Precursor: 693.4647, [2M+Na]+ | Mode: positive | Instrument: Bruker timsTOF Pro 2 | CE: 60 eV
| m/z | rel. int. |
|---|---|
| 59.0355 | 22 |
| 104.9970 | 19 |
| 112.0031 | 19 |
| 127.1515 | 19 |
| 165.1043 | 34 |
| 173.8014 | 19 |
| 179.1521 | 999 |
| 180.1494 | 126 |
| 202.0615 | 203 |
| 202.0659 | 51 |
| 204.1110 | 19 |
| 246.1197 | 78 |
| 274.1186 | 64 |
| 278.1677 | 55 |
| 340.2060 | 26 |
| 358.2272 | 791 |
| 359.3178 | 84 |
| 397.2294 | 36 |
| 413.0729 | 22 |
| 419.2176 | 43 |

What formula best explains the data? C19H30FN3O
Which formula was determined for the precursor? C38H60F2N6NaO2+
Q: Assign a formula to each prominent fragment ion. 202.0659 C12H9FNO+, 180.1494 C10H18N3+, 179.1521 C9H20N2Na+
SMILES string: CC(Cc1ccc(F)cc1)NC(=O)N1CCCN(C(C)(C)C)CC1
